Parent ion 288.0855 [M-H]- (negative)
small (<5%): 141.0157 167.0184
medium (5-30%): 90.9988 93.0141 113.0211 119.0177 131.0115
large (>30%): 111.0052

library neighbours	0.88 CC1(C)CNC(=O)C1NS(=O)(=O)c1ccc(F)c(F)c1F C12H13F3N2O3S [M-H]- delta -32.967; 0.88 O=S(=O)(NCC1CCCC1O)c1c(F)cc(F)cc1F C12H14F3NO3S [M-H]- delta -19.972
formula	C13H14F3NO3
smiles	CCC(C)N(CC(=O)O)C(=O)c1ccc(F)c(F)c1F
instrument	Bruker timsTOF Pro 2
collision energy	60 eV
ccs	160.2
